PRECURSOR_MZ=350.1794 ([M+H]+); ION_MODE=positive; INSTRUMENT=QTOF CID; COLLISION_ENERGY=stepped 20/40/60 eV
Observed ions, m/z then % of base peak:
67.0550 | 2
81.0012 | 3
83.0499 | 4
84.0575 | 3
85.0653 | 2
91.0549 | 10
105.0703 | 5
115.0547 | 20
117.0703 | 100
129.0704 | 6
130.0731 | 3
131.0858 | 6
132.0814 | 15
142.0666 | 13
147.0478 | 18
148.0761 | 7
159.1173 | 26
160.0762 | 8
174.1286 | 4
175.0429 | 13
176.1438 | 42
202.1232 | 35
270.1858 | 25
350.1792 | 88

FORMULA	C19H27NO3S
GROUPS	amide; benzene ring
SMILES	CCCC1c2ccccc2CCN1C(=O)CC1(CS(C)(=O)=O)CC1
